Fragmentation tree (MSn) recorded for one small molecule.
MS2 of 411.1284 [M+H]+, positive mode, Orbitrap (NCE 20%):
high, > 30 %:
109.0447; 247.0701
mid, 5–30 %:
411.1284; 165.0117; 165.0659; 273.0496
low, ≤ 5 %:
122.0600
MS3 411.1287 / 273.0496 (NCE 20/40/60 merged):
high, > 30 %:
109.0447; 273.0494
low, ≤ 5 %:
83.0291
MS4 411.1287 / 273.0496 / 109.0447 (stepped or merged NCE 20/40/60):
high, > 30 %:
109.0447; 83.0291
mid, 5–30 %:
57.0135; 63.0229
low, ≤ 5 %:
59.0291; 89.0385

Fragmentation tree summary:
C21H20FN4O2S+, minus C7H10N2O gives C14H10FN2OS+, minus C7H4N2OS gives C7H6F+
From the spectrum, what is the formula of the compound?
C21H19FN4O2S
Which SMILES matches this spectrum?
Cc1nn(Cc2ccc(F)cc2)c2sc(C(=O)NCCc3ccc(=O)[nH]c3)cc12
